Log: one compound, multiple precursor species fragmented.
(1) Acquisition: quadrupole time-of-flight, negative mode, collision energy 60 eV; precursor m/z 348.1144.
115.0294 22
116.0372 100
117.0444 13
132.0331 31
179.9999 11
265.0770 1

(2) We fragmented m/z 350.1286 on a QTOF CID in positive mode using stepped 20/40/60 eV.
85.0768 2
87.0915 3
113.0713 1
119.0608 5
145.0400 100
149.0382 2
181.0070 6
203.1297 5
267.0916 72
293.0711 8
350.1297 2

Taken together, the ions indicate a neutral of 349.1217 from 348.1144 as [M-H]-, 349.1213 from 350.1286 as [M+H]+.
Formula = C15H19N5O3S
Fragments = from the [M-H]- precursor, 115.0294 C7H3N2-
Smiles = O=C(NC1CC1)N1CCN(S(=O)(=O)c2c[nH]c3ncccc23)CC1
